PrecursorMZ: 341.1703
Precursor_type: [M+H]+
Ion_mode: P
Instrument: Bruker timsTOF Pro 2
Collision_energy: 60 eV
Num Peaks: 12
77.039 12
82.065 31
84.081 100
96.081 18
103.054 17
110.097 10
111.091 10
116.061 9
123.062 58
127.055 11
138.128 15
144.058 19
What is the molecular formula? C17H25FN2O2S. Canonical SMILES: Cc1cc(S(=O)(=O)NC2CCN(CC3CC3)CC2)cc(C)c1F. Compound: N-[1-(cyclopropylmethyl)piperidin-4-yl]-4-fluoro-3,5-dimethylbenzene-1-sulfonamide.
